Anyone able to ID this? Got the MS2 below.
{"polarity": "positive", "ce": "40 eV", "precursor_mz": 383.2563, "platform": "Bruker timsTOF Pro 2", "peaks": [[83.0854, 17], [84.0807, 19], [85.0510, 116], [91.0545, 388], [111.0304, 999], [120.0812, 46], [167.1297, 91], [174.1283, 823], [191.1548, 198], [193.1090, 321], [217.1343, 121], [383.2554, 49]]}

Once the [M+H]+ adduct is accounted for, M = 383.2563 - 1.0073 = 382.2490 Da.
36 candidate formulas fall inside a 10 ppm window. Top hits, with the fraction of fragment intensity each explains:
C18H31FN6O2 -0.6 ppm, 100%
C19H35N4O2P -1.9 ppm, 100%
C21H30N6O +2.4 ppm, 100%
Fragment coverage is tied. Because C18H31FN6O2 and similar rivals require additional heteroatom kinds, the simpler C21H30N6O is chosen (+2.4 ppm; RDBE 10).
Candidate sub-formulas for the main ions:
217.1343 C13H17N2O+, loss of C8H14N4
193.1090 C9H13N4O+, loss of C12H18N2
191.1548 C12H19N2+, loss of C9H12N4O
174.1283 C12H16N+, loss of C9H15N5O
167.1297 C8H15N4+, loss of C13H16N2O
120.0812 C8H10N+, loss of C13H21N5O
111.0304 C3H3N4O+, loss of C18H28N2
91.0545 C7H7+, loss of C14H24N6O; benzyl/tropylium
85.0510 C2H5N4+, loss of C19H26N2O
Q: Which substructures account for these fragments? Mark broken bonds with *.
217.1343 *C(=O)NCC1CCCN1Cc1ccccc1
193.1090 *C(=O)Nc1ncn(C2CCCCC2)n1
191.1548 *NCC1CCCN1Cc1ccccc1
174.1283 *CC1CCCN1Cc1ccccc1
The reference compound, O=C(NCC1CCCN1Cc1ccccc1)Nc1ncn(C2CCCCC2)n1, has the formula C21H30N6O.
